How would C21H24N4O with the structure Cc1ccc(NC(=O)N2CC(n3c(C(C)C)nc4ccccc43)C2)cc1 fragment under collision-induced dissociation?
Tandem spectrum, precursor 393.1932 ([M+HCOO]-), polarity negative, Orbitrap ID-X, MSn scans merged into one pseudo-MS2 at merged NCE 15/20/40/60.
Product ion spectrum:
(44.998 8)|(143.062 4)|(159.092 100)|(161.072 5)|(347.187 56)
